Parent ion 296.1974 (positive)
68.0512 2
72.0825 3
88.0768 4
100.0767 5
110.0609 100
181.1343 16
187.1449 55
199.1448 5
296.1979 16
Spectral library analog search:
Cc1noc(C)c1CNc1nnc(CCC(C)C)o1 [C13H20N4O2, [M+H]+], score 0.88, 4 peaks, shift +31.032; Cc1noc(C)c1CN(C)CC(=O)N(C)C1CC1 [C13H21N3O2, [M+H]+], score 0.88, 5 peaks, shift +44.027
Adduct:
[M+H]+
Neutral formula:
C15H25N3O3
Label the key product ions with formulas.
199.1448 C10H19N2O2+; 187.1449 C9H19N2O2+; 181.1343 C10H17N2O+; 110.0609 C6H8NO+; 100.0767 C5H10NO+; 88.0768 C4H10NO+; 72.0825 C4H10N+
Key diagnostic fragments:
100.0767 = methylene-morpholinium, 72.0825 = valine immonium
Molecular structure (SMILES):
Cc1noc(C)c1CNC(C(=O)N1CCOCC1)C(C)C
Proposed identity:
2-{[(3,5-dimethyl-1,2-oxazol-4-yl)methyl]amino}-3-methyl-1-(morpholin-4-yl)butan-1-one
Instrument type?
Bruker timsTOF Pro 2
Energy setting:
20 eV
CCS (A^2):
169.0
